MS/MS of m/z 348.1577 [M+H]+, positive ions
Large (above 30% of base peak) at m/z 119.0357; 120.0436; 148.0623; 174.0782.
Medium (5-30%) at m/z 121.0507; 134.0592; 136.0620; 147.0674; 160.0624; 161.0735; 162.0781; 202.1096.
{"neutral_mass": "347.1495", "candidate_formulas": "C18H17N7O (+2.8 ppm), C14H22F5NO3 (-4.5 ppm), C14H23ClFN5O2 (-5.8 ppm), C13H17F4N7 (+6.5 ppm), C15H21N7OS (-6.9 ppm); 57 CHNOPSFCl formulas within 10 ppm", "formula": "C18H17N7O", "fragments": "202.1096 C10H12N5+, 174.0782 C8H8N5+, 160.0624 C7H6N5+, 148.0623 C6H6N5+, 147.0674 C7H7N4+, 121.0507 C5H5N4+, 120.0436 C7H6NO+, 119.0357 C5H3N4+", "diagnostic_ions": "136.0620 = protonated adenine", "name": "6-[4-(3-phenyl-1,2,4-oxadiazol-5-yl)piperidin-1-yl]-7H-purine", "smiles": "o1nc(-c2ccccc2)nc1C1CCN(c2ncnc3nc[nH]c23)CC1", "instrument": "Bruker timsTOF Pro 2", "collision_energy": "60 eV", "ccs": "175.9"}
